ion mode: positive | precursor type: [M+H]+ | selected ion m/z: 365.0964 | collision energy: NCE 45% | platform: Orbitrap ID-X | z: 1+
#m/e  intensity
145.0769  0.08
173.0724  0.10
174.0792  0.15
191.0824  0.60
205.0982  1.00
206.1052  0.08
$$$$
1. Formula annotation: C17H17FN2O4S
2. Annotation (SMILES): COc1ccc(NS(=O)(=O)c2ccccc2F)cc1N1CCCC1=O
